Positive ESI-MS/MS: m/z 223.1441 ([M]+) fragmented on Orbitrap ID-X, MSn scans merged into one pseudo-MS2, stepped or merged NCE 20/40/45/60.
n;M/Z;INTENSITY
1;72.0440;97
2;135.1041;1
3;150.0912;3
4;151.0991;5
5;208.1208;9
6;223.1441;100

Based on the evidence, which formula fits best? C12H19N2O2+
Assign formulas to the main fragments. 208.1208 C11H16N2O2+; 151.0991 C9H13NO+; 72.0440 C3H6NO+
Loss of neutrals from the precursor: CH3 (a methyl radical) to 208.1208
What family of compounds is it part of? Benzene and substituted derivatives / Phenoxy compounds
SMILES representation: CN(C)C(=O)Oc1cccc([N+](C)(C)C)c1
Identify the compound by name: Neostigmine
